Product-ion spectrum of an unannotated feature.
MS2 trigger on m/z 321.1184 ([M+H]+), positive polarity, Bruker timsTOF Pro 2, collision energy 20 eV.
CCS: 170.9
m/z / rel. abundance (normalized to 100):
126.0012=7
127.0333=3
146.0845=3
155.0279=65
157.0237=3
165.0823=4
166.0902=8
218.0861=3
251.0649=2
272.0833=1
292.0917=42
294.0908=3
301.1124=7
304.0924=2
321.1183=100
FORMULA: C15H17FN4OS
SMILES: CN1CCN(C(=O)c2csc(CCN)n2)c2ccc(F)cc21
